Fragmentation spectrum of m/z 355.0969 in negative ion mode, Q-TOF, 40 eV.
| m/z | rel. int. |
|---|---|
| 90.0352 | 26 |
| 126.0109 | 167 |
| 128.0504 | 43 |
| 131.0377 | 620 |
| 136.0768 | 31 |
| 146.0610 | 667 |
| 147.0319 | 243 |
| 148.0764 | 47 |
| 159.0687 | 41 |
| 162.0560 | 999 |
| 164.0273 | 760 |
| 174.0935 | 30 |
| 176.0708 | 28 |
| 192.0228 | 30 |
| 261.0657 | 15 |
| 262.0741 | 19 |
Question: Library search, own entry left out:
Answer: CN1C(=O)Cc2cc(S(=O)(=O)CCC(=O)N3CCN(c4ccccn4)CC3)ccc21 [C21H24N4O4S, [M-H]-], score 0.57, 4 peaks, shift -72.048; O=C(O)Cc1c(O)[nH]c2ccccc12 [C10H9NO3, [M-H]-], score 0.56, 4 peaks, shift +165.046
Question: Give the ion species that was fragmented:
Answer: [M-H]-
Question: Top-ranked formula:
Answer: C18H17ClN4O2
Question: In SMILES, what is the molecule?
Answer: c1cc(O)c(NC(=O)c2nnn(-c3ccccc3Cl)c2C)cc1CC
